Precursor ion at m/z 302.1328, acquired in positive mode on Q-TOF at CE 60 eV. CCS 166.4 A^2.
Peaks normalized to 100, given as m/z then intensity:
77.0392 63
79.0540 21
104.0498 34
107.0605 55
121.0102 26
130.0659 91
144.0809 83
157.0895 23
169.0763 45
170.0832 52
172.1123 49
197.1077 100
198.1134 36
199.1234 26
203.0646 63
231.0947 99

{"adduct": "[M+H]+", "formula": "C16H19N3OS", "smiles": "NC(=O)CCSc1nc2c(n1-c1ccccc1)CCCC2"}
